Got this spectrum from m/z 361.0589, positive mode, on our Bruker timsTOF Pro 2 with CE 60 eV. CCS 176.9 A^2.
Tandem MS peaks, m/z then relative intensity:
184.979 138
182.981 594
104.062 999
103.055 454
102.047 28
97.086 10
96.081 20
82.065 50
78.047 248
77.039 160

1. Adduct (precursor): [M+H]+
2. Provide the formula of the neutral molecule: C14H21BrN2O2S
3. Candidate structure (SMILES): c1(S(=O)(=O)N2CCC(N)CC2C)cc(C)c(Br)cc1C
4. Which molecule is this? 1-(4-bromo-2,5-dimethylbenzenesulfonyl)-2-methylpiperidin-4-amine
